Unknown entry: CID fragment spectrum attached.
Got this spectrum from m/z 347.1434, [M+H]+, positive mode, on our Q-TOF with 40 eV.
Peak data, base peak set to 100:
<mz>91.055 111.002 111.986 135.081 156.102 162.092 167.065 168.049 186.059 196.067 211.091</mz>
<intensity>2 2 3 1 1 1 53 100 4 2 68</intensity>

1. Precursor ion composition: C18H23N2O3S+
2. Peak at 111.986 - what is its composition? C4H2NOS+
3. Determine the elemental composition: C18H22N2O3S
4. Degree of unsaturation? 9
5. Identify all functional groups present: amide; alcohol; benzene ring; thiazole
6. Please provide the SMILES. CC(C)(C)c1nc(C(=O)N2CCOc3ccccc3C2CO)cs1
7. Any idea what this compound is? [4-(2-tert-butyl-1,3-thiazole-4-carbonyl)-2,3,4,5-tetrahydro-1,4-benzoxazepin-5-yl]methanol
